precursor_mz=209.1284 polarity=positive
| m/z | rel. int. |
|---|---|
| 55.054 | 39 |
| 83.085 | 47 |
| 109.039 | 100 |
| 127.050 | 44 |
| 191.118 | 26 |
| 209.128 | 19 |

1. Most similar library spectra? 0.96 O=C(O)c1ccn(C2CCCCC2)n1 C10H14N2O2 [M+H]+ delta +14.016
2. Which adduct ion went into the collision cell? [M+H]+
3. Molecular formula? C11H16N2O2
4. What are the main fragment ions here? 191.118 C11H15N2O+; 127.050 C5H7N2O2+; 109.039 C5H5N2O+; 83.085 C6H11+; 55.054 C4H7+
5. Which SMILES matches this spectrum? Cc1cc(C(=O)O)nn1C1CCCCC1
6. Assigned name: 1-cyclohexyl-5-methyl-1H-pyrazole-3-carboxylic acid
7. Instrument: Orbitrap ID-X
8. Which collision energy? 30% (normalized)
